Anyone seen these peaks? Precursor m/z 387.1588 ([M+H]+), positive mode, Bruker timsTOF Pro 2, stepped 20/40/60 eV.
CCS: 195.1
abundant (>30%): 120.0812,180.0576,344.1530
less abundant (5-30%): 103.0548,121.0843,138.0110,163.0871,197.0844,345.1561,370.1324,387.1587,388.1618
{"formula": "C20H23ClN4O2", "smiles": "NC(=O)NC(Cc1ccccc1)C(=O)NC1CCN(c2ccc(Cl)cc2)C1", "name": "2-(carbamoylamino)-N-[1-(4-chlorophenyl)pyrrolidin-3-yl]-3-phenylpropanamide"}
